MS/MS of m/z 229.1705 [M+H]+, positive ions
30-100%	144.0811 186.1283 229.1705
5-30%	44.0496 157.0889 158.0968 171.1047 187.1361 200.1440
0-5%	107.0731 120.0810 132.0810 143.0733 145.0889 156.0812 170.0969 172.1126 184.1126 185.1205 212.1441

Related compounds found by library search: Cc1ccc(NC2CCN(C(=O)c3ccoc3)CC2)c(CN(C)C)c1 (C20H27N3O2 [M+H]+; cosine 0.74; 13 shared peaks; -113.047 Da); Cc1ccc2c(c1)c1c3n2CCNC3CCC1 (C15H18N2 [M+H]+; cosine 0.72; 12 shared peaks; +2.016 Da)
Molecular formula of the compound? C15H20N2
Main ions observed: 200.1440 C14H18N+; 187.1361 C13H17N+; 186.1283 C13H16N+; 158.0968 C11H12N+; 144.0811 C10H10N+
The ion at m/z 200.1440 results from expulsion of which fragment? CH3N
Which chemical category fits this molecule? Benzodiazepines / 1,4-benzodiazepines
Identify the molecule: Vabicaserin
Report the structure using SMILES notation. c1cc2c3c(c1)C1CCCC1CN3CCNC2
Instrument: Orbitrap ID-X
Energy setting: merged NCE 20/45/60
